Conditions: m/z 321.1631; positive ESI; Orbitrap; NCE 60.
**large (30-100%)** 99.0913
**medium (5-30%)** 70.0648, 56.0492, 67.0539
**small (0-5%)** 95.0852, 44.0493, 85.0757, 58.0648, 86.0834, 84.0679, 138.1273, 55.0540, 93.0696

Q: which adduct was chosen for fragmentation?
[M+H]+
Which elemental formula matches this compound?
C17H24N2O2S
Substructures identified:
tertiary amine, sulfonamide, benzene ring, piperazine
Assigned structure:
O=S(=O)(c1ccccc1)N1CCN(CC2CC=CCC2)CC1
Substance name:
1-(cyclohex-3-en-1-ylmethyl)-4-(phenylsulfonyl)piperazine
